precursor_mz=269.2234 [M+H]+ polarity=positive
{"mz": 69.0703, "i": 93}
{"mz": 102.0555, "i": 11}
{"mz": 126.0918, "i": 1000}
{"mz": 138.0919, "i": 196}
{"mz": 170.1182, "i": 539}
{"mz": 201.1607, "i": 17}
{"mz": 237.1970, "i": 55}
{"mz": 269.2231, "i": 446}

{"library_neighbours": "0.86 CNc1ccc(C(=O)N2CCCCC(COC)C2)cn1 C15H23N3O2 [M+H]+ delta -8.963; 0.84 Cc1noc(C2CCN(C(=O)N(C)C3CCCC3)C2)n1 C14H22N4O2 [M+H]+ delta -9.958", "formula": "C15H28N2O2", "smiles": "COCC1CCCCN(C(=O)N(C)C2CCCC2)C1", "instrument": "Bruker timsTOF Pro 2", "collision_energy": "20 eV", "ccs": "163.9"}
